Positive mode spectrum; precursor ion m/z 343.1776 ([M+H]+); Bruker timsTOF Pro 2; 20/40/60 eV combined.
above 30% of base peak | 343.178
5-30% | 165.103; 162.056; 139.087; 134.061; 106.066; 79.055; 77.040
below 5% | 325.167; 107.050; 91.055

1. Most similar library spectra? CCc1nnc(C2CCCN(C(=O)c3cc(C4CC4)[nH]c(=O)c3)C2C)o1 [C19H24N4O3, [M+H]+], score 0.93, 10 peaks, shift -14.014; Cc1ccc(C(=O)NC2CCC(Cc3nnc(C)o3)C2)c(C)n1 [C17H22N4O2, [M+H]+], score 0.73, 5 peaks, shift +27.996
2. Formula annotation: C18H22N4O3
3. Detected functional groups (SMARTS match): amide; pyridine; piperidine
4. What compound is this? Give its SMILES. Cc1nnc(C2CCCN(C(=O)c3cc(C4CC4)[nH]c(=O)c3)C2C)o1
